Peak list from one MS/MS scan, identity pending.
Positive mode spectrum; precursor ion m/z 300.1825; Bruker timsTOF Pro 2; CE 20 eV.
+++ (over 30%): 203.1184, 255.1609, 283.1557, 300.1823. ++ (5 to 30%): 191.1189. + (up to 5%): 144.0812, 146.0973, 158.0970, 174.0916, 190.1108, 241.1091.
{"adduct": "[M+H]+", "neutral_losses": "H3N (ammonia) to 283.1557, CH3NO (formamide (or NH3 + CO)) to 255.1609", "formula": "C16H21N5O", "smiles": "c12ccccc1C(C(N)=O)CC(C)N2Cc1n[nH]c(CC)n1"}
